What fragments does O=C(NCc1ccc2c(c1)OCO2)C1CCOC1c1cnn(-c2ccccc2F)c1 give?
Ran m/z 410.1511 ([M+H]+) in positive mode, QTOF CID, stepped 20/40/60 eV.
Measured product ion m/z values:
"m/e","Relative"
"77.039","39"
"105.034","24"
"135.045","856"
"175.068","20"
"215.099","33"
"233.109","94"
"410.153","1000"
